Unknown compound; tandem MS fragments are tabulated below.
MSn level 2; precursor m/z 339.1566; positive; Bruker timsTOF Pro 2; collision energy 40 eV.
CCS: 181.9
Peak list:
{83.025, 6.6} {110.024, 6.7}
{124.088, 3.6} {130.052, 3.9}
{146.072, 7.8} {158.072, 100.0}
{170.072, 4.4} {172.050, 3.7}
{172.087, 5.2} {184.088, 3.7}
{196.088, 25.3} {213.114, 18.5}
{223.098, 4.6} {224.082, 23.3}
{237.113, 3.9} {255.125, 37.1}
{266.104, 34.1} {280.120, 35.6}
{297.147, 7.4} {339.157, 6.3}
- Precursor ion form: [M+H]+
- m/z 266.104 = C14H12N5O+
- Loss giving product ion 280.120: C2H5NO
- Which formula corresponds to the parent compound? C17H18N6O2
- rdbe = 12
- Predicted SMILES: CC(=O)NC1(c2nc(C)no2)CCN(c2ccnc3ccncc23)C1
